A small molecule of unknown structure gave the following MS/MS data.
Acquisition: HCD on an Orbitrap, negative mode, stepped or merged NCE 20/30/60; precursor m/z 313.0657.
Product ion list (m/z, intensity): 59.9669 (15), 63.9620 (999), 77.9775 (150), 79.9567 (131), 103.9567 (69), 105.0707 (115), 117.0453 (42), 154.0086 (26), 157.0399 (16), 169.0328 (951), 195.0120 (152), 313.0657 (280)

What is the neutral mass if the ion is [M-H]-? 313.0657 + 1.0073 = 314.0730 Da.
36 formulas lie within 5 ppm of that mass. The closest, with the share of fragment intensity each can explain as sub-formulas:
C16H14N2O3S +1.5 ppm, 100%
C13H15FN2O4S -2.2 ppm, 100%
C8H18N4O5S2 +3.5 ppm, 93%
C14H19O4PS -3.8 ppm, 98%
C15H19ClO3S -4.4 ppm, 98%
Fragment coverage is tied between C16H14N2O3S and C13H15FN2O4S; the assignment is C16H14N2O3S (+1.5 ppm, RDBE 11).
Explained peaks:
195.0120 C9H7O3S-, loss of C7H6N2
169.0328 C8H9O2S-, loss of C8H4N2O
117.0453 C7H5N2-, loss of C9H8O3S
103.9567 C2O3S-, loss of C14H13N2
79.9567 O3S-, loss of C16H13N2
77.9775 CH2O2S-, loss of C15H11N2O
63.9620 O2S-, loss of C16H13N2O
Give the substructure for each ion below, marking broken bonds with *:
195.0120 *C(=O)CS(=O)(=O)Cc1ccccc1
169.0328 *CS(=O)(=O)Cc1ccccc1
117.0453 *Nc1ccc(C#N)cc1
103.9567 *C(=O)CS(*)(=O)=O
In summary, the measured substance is c1cccc(CS(=O)(=O)CC(=O)Nc2ccc(C#N)cc2)c1, of composition C16H14N2O3S.
